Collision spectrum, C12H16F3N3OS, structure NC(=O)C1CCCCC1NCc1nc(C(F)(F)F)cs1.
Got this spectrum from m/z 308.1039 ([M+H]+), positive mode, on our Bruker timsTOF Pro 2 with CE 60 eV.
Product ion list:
over 30%: [79.0547 [C6H7+] / 81.0702 [C6H9+] / 122.0217 / 165.9942 [C5H3F3NS+]]
5 to 30%: [77.0392 / 94.0660 / 96.0057 / 106.9764 / 109.0654 [C7H9O+] / 110.0968 [C7H12N+] / 125.9752 / 133.9876 [C4H2F2NS+] / 153.9938 [C4H3F3NS+]]
up to 5%: [80.0497 [C5H6N+] / 91.0546 [C7H7+] / 93.0700 [C7H9+] / 95.0494 [C6H7O+] / 96.0807 [C6H10N+] / 124.0760 [C7H10NO+] / 138.0925 [C8H12NO+]]
